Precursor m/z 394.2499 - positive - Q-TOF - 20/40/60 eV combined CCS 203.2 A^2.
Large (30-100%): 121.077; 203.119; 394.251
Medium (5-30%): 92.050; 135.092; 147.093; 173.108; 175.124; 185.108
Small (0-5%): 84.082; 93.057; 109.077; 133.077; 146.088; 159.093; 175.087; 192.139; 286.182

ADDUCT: [M+H]+
NEUTRAL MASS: 393.2416
PRECURSOR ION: C24H32N3O2+
FRAGMENTS: 203.119 C12H15N2O+, 185.108 C12H13N2+, 175.124 C11H15N2+, 173.108 C11H13N2+, 147.093 C9H11N2+, 135.092 C8H11N2+, 121.077 C7H9N2+, 92.050 C6H6N+
FORMULA: C24H31N3O2
NAME: 5-methyl-2-{4-[4-(4-methylphenoxy)piperidine-1-carbonyl]piperidin-1-yl}pyridine
SMILES: Cc1ccc(OC2CCN(C(=O)C3CCN(c4ccc(C)cn4)CC3)CC2)cc1
